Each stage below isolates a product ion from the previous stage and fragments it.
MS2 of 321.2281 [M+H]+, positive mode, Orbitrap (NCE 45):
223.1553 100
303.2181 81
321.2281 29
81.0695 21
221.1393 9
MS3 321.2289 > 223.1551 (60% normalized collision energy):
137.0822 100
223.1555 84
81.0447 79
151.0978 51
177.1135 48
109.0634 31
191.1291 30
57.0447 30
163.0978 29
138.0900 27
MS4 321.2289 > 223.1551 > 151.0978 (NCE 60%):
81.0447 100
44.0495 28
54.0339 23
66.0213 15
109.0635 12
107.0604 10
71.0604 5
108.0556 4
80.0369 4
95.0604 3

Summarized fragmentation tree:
C17H29N4O2+ -(C6H10O)-> C11H19N4O+ -(C4H8O)-> C7H11N4+
Question: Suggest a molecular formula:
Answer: C17H28N4O2
Question: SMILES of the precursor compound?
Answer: CN(CC1(O)CCCC1)c1cc(N2CCCC(CO)C2)ncn1
